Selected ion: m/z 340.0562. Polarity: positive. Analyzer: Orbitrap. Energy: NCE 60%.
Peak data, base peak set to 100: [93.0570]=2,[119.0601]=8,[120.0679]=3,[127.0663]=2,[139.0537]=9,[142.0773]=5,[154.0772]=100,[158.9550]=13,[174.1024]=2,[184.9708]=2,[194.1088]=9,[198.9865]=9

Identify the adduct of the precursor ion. [M+H]+
Which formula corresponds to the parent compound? C13H15BrFN5
Elucidated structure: CCc1ncnc(N2CC(Cn3cc(Br)cn3)C2)c1F
Identify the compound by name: 4-{3-[(4-bromo-1H-pyrazol-1-yl)methyl]azetidin-1-yl}-6-ethyl-5-fluoropyrimidine
